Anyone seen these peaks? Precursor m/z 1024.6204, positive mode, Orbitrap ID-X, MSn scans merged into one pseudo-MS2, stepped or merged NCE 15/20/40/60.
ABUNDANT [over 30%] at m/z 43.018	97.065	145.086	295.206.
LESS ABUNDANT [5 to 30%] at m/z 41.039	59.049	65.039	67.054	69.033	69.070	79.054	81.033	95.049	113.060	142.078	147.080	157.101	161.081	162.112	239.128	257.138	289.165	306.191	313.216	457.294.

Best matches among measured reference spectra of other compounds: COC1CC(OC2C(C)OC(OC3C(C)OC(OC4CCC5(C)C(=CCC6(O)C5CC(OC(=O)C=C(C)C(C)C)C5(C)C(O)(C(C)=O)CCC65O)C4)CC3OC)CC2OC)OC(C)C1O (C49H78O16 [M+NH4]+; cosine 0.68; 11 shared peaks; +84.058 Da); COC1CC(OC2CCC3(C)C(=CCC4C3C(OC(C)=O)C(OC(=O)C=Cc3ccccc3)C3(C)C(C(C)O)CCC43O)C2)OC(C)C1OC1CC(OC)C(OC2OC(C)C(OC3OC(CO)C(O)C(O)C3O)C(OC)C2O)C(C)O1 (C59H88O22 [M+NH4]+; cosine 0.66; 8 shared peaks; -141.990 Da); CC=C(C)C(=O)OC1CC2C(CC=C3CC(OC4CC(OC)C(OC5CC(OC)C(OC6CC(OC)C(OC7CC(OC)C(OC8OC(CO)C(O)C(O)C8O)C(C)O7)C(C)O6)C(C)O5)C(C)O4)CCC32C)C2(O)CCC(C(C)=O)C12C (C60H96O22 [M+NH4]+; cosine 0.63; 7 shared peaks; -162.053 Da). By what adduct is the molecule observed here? [M+NH4]+. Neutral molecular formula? C54H86O17. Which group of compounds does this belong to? Lipids and lipid-like molecules > Steroids and steroid derivatives > Steroidal glycosides. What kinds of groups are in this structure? ester; ketone; alcohol; methoxy; steroid-type tetracycle. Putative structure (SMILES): CC=C(C)C(=O)OC1CC2C(CC=C3CC(OC4CC(OC)C(OC5CC(OC)C(OC6CC(OC)C(OC7CC(OC)C(O)C(C)O7)C(C)O6)C(C)O5)C(C)O4)CCC32C)C2(O)CCC(C(C)=O)C12C.
